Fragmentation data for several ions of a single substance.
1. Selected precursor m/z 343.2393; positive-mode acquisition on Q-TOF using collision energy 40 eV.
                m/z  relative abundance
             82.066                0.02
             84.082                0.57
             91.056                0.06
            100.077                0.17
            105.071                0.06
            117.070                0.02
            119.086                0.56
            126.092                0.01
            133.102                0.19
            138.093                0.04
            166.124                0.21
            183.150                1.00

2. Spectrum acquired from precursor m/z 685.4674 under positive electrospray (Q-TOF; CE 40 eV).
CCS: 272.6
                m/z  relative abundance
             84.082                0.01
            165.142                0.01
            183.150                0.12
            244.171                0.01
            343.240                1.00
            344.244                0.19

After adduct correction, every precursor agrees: 342.2320 from 343.2393 as [M+H]+; 342.2301 from 685.4674 as [2M+H]+.
Question: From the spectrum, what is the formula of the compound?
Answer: C21H30N2O2
Question: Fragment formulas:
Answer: from the [2M+H]+ precursor, 343.240 C21H31N2O2+, 183.150 C10H19N2O+
Question: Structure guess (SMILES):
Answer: CCc1ccc(CCC(=O)N2CCC(N3CCCCC3=O)CC2)cc1
